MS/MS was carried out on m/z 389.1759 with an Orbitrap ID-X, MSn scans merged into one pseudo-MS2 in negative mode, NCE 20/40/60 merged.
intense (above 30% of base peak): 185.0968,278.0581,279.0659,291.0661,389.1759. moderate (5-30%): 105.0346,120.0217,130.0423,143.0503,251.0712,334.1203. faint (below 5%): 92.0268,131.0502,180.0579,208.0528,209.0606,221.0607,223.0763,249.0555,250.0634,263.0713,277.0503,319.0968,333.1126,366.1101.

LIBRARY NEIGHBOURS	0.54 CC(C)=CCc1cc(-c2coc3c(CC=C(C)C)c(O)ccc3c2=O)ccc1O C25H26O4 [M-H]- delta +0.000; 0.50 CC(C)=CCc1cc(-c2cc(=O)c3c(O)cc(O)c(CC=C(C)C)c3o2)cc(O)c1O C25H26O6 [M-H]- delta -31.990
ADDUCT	[M-H]-
CANDIDATE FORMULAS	C25H26O4 (+0.2 ppm), C13H27ClN10S (+0.6 ppm), C14H31FN2O7S (-1.1 ppm), C11H29ClFN8O2P (+2.1 ppm), C20H26F4O3 (+3.5 ppm); 50 CHNOPSFCl formulas within 5 ppm
FORMULA	C25H26O4
PRECURSOR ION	C25H25O4-
RDBE	13
NP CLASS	Shikimates and Phenylpropanoids; Flavonoids; Flavones
SMILES	CC(C)=CCc1cc(-c2cc(=O)c3cc(CC=C(C)C)c(O)cc3o2)ccc1O
NAME	Licoflavone B
REPORTED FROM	Glycyrrhiza inflata, Glycyrrhiza glabra
